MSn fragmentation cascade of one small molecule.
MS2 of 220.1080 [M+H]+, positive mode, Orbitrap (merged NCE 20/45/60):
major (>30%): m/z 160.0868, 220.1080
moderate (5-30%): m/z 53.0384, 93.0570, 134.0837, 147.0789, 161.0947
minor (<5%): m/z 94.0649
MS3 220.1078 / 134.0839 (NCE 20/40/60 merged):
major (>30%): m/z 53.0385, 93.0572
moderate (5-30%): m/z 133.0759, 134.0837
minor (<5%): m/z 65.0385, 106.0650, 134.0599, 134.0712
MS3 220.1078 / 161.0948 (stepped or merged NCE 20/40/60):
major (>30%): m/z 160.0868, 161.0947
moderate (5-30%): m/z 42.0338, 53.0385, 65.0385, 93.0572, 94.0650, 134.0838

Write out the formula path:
C11H14N3O2+, minus C2H3O2 gives C9H11N3+
What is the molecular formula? C11H13N3O2. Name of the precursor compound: 3-{5,7-dimethylpyrazolo[1,5-a]pyrimidin-6-yl}propanoic acid. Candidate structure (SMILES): C(CC(=O)O)c1c(C)nc2ccnn2c1C.
